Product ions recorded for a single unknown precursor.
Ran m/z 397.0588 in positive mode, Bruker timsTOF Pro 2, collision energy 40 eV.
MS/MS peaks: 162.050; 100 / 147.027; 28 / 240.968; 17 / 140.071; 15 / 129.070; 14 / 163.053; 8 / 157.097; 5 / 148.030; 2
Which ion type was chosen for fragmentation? [M+H]+. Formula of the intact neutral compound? C17H21BrN2O2S. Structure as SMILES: CC1CC(C(=O)NC2c3cc(Br)ccc3SCC2C)CC(=O)N1.
